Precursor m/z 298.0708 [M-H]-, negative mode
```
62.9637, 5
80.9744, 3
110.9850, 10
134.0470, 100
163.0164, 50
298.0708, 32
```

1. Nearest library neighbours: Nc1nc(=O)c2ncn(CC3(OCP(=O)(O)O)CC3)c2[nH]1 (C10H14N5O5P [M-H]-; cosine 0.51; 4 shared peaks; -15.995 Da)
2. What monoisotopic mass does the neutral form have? 299.0783
3. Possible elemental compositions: C10H14N5O4P (-0.9 ppm), C8H17N3O7S (-2.2 ppm), C10H18ClNO7 (+3.0 ppm), C14H12F3NO3 (+3.8 ppm), C20H13NS (+4.0 ppm); 23 CHNOPSFCl formulas within 5 ppm
4. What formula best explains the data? C10H14N5O4P
5. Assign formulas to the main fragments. 163.0164 C5H8O4P-; 134.0470 C5H4N5-; 110.9850 CH4O4P-
6. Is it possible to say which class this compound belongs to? Imidazopyrimidines / Purines and purine derivatives
7. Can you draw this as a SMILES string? Nc1ncc2ncn(CC3(OCP(=O)(O)O)CC3)c2n1
8. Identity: Besifovir
9. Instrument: Orbitrap ID-X
10. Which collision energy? 30% (normalized)
